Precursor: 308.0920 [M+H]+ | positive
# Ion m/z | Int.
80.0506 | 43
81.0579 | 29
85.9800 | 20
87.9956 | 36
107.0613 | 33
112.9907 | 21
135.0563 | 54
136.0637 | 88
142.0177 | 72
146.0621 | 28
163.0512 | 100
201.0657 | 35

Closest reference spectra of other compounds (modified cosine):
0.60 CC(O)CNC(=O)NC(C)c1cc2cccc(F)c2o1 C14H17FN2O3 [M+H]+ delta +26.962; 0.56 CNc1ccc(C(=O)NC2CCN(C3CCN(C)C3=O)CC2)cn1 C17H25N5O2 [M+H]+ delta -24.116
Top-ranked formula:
C13H14ClN5O2
Can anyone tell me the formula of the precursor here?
C13H15ClN5O2+
Which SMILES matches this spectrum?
COc1cnc(C2CCCN2c2ncncc2Cl)[nH]c1=O
MS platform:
Bruker timsTOF Pro 2
Collision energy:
60 eV
Collision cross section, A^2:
166.5
